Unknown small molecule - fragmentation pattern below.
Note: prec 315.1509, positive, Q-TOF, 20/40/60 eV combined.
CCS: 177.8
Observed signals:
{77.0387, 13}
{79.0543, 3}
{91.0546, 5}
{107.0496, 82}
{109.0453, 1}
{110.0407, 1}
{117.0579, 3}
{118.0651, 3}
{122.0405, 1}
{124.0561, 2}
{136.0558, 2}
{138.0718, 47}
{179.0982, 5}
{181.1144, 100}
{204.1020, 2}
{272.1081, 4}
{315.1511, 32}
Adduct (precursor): [M+H]+
What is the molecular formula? C18H19FN2O2
What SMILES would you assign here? O=C(Cc1ccc(O)cc1)N1CCN(c2ccccc2F)CC1
